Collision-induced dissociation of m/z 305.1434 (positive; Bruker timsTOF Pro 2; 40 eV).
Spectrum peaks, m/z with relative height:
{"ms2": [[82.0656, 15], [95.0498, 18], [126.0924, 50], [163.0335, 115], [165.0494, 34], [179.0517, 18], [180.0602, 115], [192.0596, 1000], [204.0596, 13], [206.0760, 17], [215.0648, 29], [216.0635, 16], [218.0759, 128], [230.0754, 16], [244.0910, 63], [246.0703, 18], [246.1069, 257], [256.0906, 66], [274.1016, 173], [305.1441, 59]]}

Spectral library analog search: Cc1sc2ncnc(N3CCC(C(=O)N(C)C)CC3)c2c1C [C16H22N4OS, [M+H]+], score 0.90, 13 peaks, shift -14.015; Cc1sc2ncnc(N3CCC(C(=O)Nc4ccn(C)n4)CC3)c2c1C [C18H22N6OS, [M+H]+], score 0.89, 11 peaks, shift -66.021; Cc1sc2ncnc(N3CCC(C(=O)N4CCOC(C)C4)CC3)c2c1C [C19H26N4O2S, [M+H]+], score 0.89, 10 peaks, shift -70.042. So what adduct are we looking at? [M+H]+. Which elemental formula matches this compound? C15H20N4OS. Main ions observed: 274.1016 C14H16N3OS+; 246.1069 C13H16N3S+; 218.0759 C11H12N3S+; 192.0596 C9H10N3S+; 163.0335 C8H7N2S+. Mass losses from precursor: CH5N (methylamine) to 274.1016. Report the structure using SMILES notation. CNC(=O)C1CCN(c2ncnc3sc(C)c(C)c23)CC1. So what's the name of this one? 1-{5,6-dimethylthieno[2,3-d]pyrimidin-4-yl}-N-methylpiperidine-4-carboxamide.
